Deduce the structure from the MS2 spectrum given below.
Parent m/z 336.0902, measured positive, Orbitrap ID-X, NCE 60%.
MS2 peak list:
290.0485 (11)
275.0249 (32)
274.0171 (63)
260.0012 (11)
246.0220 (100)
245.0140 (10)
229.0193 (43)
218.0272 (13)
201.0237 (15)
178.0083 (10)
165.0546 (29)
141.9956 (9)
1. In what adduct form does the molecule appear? [M+H]+
2. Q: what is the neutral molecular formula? C16H17NO5S
3. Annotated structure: CCOC(=O)c1nc(C)sc1C(=O)c1ccc(OC)c(OC)c1
4. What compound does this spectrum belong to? Ethyl 5-(3,4-dimethoxybenzoyl)-2-methyl-1,3-thiazole-4-carboxylate
